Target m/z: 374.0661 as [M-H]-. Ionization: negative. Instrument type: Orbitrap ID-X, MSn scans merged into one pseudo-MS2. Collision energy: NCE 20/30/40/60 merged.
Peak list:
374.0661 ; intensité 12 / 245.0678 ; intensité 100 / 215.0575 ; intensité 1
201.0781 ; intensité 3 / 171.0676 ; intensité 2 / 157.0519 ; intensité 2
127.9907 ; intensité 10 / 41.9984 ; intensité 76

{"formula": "C16H14ClN5O4", "smiles": "Cn1c(=O)[nH]c(=O)c2cc(C(=O)NCCOc3ncccc3Cl)cnc21"}
